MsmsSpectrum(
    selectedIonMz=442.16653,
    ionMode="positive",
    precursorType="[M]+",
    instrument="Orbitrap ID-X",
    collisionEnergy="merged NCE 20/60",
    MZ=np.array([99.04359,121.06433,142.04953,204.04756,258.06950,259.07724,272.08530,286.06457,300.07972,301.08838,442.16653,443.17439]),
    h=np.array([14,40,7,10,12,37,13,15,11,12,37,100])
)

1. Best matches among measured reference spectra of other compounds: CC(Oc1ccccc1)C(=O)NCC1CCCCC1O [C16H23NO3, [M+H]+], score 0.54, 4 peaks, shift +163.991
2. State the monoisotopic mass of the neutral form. 442.1675
3. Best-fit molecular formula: C22H26N4O4S
4. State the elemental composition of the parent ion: C22H26N4O4S+
5. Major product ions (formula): 286.06457 C14H12N3O2S+; 272.08530 C14H14N3OS+; 99.04359 C5H7O2+
6. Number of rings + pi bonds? 12
7. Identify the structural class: Organoheterocyclic compounds / Azoles
8. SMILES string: COc1ccc(-n2c(N(C)C)nc3cc(C(=O)N4CCC5(CC4)OCCO5)sc32)cc1
